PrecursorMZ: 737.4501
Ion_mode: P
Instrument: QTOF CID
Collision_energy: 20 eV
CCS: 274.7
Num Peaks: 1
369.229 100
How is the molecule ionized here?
[2M+H]+
exact_mass_neutral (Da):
368.2212
Give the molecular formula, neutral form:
C21H28N4O2
Calculated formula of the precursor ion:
C42H57N8O4+
Identify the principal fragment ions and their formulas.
369.229 C21H29N4O2+
